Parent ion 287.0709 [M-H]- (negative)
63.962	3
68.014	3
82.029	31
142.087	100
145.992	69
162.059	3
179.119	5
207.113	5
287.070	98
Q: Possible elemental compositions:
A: C11H16N2O5S (+0.6 ppm), C8H14F2N2O7 (+4.4 ppm), C9H15F3N2O3S (+9.1 ppm), C13H14F2O5 (-9.6 ppm); 53 CHNOPSFCl formulas within 10 ppm
Q: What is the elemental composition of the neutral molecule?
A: C11H16N2O5S
Q: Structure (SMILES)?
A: CC1CCCN(S(=O)(=O)Cc2ccon2)C1C(=O)O
Q: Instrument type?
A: Bruker timsTOF Pro 2
Q: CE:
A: stepped 20/40/60 eV
Q: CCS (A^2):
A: 158.1
